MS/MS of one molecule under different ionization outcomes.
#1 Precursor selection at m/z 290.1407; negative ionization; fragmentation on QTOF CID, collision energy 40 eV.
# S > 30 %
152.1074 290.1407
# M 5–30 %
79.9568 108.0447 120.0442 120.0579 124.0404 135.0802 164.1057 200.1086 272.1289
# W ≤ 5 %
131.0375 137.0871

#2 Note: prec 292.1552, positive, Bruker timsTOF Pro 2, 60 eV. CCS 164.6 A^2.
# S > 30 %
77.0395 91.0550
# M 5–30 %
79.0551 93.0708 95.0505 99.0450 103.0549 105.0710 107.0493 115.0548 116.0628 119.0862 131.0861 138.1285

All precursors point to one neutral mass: 291.1480 from 290.1407 as [M-H]-, 291.1479 from 292.1552 as [M+H]+.
formula	C16H21NO4
fragments	from the [M+H]+ precursor, 105.0710 C8H9+; 95.0505 C6H7O+; 91.0550 C7H7+; 79.0551 C6H7+; 77.0395 C6H5+
smiles	CC1(C)Cc2occc2CN(C(=O)C2CC(C(=O)O)C2)C1
